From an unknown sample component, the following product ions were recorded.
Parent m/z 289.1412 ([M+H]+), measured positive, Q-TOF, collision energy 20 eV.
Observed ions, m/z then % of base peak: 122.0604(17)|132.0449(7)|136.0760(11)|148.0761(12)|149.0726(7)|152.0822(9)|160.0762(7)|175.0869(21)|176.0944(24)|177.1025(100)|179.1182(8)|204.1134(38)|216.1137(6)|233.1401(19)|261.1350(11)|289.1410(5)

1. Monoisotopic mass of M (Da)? 288.1335
2. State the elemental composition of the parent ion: C13H17N6O2+
3. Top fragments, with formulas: 177.1025 C10H13N2O+; 175.0869 C10H11N2O+; 122.0604 C7H8NO+
4. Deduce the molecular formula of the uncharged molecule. C13H16N6O2
5. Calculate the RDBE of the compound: 9
6. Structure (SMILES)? O=C(Cn1cnnn1)N1CCN(c2ccccc2O)CC1
